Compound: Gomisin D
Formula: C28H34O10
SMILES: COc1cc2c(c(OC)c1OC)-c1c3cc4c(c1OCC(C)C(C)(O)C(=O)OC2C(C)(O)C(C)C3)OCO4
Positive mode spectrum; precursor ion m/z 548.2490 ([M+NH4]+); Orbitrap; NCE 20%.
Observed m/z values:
m/z | 相対強度
85.064 | 8
341.101 | 7
352.131 | 3
357.132 | 4
371.148 | 3
383.148 | 24
401.159 | 100
485.216 | 9
